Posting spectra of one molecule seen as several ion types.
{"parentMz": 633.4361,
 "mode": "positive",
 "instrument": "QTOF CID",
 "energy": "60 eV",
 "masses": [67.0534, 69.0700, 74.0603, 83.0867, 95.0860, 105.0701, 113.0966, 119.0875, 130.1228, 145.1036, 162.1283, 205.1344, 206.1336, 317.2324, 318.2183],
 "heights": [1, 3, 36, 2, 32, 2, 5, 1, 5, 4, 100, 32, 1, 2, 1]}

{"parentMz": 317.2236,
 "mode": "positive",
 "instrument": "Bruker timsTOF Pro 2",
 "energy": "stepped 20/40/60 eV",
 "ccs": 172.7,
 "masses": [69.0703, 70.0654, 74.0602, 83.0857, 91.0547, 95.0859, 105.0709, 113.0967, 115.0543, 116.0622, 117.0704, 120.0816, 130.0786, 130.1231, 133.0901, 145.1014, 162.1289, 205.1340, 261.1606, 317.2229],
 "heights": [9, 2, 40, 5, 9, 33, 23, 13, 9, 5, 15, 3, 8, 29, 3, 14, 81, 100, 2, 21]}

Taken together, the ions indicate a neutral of 316.2144 from 633.4361 as [2M+H]+, 316.2163 from 317.2236 as [M+H]+.
1. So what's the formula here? C19H28N2O2
2. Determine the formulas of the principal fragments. from the [2M+H]+ precursor, 205.1344 C12H17N2O+, 162.1283 C11H16N+, 113.0966 C7H13O+, 95.0860 C7H11+, 74.0603 C3H8NO+
3. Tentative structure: Cc1ccccc1C1(CNC(=O)NC2CCOC(C)(C)C2)CC1
4. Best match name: 1-(2,2-dimethyloxan-4-yl)-3-{[1-(2-methylphenyl)cyclopropyl]methyl}urea
